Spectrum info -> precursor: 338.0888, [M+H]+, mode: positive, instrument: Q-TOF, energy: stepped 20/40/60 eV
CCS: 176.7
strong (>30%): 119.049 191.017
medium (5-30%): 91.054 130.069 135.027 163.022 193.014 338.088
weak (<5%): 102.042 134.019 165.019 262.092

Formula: C16H19NO3S2
Smiles: Cc1ccc(-c2ccc(C(=O)N3CCS(=O)C(C)(C)C3)s2)o1
